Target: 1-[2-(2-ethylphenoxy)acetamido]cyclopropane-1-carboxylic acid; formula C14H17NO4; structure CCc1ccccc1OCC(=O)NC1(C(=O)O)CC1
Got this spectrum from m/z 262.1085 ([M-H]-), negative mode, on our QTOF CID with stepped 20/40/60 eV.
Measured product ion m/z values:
84.009 [2%],
100.040 [11%],
106.042 [28%],
110.025 [6%],
112.040 [11%],
121.066 [100%],
140.035 [38%],
160.113 [3%],
161.061 [17%],
262.108 [15%]
CCS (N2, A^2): 166.2
